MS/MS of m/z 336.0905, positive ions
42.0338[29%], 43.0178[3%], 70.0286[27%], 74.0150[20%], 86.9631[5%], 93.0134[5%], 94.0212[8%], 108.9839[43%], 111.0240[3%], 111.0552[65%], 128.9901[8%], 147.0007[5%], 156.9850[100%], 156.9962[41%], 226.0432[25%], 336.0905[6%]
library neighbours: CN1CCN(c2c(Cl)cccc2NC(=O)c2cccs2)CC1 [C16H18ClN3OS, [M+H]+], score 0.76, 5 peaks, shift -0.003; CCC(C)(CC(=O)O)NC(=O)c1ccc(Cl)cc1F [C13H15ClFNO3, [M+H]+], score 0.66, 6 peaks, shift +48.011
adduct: [M+H]+
formula: C16H15ClFN3O2
smiles: Cc1nccc(OC2CCN(C(=O)c3c(F)cccc3Cl)C2)n1
instrument: Orbitrap ID-X, MSn scans merged into one pseudo-MS2
collision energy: stepped or merged NCE 20/30/40/60
